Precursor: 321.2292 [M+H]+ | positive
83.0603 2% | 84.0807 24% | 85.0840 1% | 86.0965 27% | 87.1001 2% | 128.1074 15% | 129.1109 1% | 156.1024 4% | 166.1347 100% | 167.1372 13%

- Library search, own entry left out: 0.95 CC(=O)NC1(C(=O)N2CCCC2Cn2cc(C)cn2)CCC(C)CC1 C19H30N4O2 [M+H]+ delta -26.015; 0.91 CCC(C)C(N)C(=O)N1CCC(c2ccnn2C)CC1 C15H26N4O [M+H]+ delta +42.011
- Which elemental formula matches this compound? C17H28N4O2
- Determine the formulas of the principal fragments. 166.1347 C9H16N3+, 156.1024 C8H14NO2+, 128.1074 C7H14NO+, 86.0965 C5H12N+, 84.0807 C5H10N+
- how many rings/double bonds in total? 6
- Detected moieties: amide; piperidine; pyrazole
- Connectivity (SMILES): C1CC(c2c[nH]nc2C)CCN1C(=O)C(CC(C)C)NC(C)=O
- Instrument: Bruker timsTOF Pro 2
- Energy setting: stepped 20/40/60 eV
- Collision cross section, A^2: 182.9
